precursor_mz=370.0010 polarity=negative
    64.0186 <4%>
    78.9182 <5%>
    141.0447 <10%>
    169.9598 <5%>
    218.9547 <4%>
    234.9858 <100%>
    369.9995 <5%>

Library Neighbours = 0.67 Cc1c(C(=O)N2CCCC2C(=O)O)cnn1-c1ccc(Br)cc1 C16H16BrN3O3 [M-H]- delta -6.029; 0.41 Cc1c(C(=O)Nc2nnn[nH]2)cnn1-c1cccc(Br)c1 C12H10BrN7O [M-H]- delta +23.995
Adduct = [M-H]-
Formula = C17H14BrN3S
Fragments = 234.9858 C10H8BrN2-; 78.9182 Br-; 64.0186 C4H2N-
Diagnostic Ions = 78.9182 = bromide
Smiles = Cc1c(C(=S)Nc2ccccc2)cnn1-c1ccc(Br)cc1
Instrument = Orbitrap ID-X
Collision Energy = NCE 30
